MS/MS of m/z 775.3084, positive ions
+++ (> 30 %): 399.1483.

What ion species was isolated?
[2M+Na]+
Determine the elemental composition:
C23H21FN2O2
Instrument:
Bruker timsTOF Pro 2
CE:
40 eV
CCS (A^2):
276.0
